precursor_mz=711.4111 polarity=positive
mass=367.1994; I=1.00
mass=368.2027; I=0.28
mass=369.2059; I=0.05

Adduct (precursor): [2M+Na]+. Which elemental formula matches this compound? C20H28N2O3. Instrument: Bruker timsTOF Pro 2. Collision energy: 40 eV. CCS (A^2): 265.3.
